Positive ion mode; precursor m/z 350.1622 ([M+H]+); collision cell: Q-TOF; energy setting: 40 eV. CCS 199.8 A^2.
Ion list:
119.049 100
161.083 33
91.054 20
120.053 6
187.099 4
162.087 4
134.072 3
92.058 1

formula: C19H19N5O2
smiles: Cc1cccc(C(=O)NC(C)C(=O)Nc2ccc(-c3nnc[nH]3)cc2)c1
